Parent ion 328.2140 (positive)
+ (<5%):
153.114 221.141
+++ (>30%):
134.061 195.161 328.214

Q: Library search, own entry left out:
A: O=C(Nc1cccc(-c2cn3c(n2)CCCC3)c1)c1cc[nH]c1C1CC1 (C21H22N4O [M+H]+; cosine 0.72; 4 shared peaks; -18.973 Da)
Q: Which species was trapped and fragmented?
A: [M+H]+
Q: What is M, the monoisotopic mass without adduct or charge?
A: 327.2059
Q: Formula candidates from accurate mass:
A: C18H25N5O (+2.5 ppm), C17H29NO5 (+6.6 ppm), C14H31ClFN3O2 (-6.6 ppm); 17 CHNOPSFCl formulas within 10 ppm
Q: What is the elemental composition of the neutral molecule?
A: C18H25N5O
Q: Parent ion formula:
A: C18H26N5O+
Q: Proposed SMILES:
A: n1cn(C(C)C)c(C2CCCN(C(=O)c3ccccc3NC)C2)n1
Q: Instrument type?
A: Bruker timsTOF Pro 2
Q: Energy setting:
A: 20 eV
Q: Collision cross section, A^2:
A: 174.7
